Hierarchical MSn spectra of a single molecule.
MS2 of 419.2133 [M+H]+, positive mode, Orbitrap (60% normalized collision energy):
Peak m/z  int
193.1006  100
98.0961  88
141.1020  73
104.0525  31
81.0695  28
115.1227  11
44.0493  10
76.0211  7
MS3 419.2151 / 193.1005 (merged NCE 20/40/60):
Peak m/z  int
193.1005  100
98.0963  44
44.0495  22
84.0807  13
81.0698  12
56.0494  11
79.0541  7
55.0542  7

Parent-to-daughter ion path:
C18H35N4O3S2+, minus C11H18N2OS gives C7H17N2O2S+
FORMULA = C18H34N4O3S2
SMILES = CS(=O)(=O)NCC1CCCCN1C(=O)NCC1(N2CCSCC2)CCCC1
